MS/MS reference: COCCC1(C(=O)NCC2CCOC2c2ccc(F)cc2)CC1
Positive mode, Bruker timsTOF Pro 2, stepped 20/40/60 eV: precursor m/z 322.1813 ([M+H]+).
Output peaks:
{"mz": [67.0542, 85.0647, 95.0493, 109.0451, 112.0758, 124.0757, 127.0757, 133.0449, 146.0531, 154.0420, 156.1023, 161.0763, 197.0841, 199.0807, 290.1551, 322.1810], "abundance": [0.11, 0.36, 0.08, 0.03, 0.04, 0.05, 1.00, 0.03, 0.12, 0.02, 0.06, 0.08, 0.06, 0.03, 0.04, 0.08], "ann": ["C5H7+", "C5H9O+", "C6H7O+", "C7H6F+", "C6H10NO+", "C7H10NO+", "C7H11O2+", "C9H6F+", "C10H7F+", "", "C8H14NO2+", "C11H10F+", "C10H12FNO2+", "C13H10FN+", "C17H21FNO2+", "C18H25FNO3+"]}
CCS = 176.8
